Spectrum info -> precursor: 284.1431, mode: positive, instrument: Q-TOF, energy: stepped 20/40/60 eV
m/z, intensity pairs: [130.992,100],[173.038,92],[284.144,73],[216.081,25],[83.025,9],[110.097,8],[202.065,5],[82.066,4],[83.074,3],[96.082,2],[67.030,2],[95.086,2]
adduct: [M+H-H2O]+
neutral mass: 301.1460
precursor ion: C13H22N3O2S+
fragments: 216.081 C8H14N3O2S+, 202.065 C7H12N3O2S+, 173.038 C6H9N2O2S+, 130.992 C3H3N2O2S+, 110.097 C7H12N+
formula: C13H23N3O3S
rdbe: 4
groups: alcohol; sulfonamide; pyrazole
name: 4-methyl-1-{[1-(propan-2-yl)-1H-pyrazol-4-yl]sulfonyl}azepan-4-ol
smiles: C1CC(C)(O)CCCN1S(=O)(=O)c1cnn(C(C)C)c1
